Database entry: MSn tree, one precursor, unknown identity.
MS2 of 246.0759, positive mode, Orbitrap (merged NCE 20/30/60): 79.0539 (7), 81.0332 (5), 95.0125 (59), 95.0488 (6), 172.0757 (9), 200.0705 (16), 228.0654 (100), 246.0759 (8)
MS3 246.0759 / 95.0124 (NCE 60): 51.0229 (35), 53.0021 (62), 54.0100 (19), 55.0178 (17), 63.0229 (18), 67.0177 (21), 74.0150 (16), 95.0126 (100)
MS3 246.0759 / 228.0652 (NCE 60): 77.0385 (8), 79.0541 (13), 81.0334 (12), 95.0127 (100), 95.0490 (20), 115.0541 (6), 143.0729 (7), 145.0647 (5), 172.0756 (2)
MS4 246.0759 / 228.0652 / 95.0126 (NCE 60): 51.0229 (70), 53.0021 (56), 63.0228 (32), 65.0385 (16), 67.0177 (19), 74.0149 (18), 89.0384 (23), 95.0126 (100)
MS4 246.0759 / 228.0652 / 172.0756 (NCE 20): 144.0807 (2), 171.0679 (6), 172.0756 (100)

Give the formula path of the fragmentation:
C13H12NO4+, minus C8H9NO2 gives C5H3O2+
C13H12NO4+, minus H2O gives C13H10NO3+, minus C8H7NO gives C5H3O2+
C13H12NO4+, minus H2O gives C13H10NO3+, minus C2O2 gives C11H10NO+
- Which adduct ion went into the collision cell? [M+H]+
- What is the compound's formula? C13H11NO4
- Predicted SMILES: Cc1ccc(C(=O)O)cc1NC(=O)c1ccco1
